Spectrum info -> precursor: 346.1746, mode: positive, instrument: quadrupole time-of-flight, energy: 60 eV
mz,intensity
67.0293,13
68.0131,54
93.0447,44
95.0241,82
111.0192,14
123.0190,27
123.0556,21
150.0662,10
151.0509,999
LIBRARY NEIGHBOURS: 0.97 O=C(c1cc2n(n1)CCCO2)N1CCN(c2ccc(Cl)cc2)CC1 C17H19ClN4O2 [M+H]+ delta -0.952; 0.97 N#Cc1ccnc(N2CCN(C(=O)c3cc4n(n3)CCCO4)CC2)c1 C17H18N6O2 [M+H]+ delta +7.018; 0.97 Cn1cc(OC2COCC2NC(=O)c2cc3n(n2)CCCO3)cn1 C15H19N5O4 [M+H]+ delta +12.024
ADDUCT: [M+H]+
FORMULA: C16H22F3N3O2
PRECURSOR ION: C16H23F3N3O2+
FRAGMENTS: 151.0509 C7H7N2O2+, 95.0241 C4H3N2O+, 93.0447 C5H5N2+
SMILES: O=C(c1cc2n(n1)CCCO2)N(CCC(F)(F)F)C1CCCCC1
